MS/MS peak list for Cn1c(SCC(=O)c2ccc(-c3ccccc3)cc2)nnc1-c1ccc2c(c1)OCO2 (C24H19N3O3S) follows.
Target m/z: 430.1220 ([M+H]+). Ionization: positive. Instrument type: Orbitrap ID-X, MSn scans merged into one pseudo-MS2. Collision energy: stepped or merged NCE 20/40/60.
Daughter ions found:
m/z|I(rel)|Ion
430.121|100|C24H20N3O3S+
167.085|53|C13H11+
234.033|51|C10H8N3O2S+
162.055|24|
165.070|23|C13H9+
152.062|15|C12H8+
146.024|14|
160.039|13|
176.058|12|
204.077|12|C10H10N3O2+
147.031|9|
235.041|8|
163.053|7|
118.052|6|
164.062|5|C13H8+
166.078|5|C13H10+
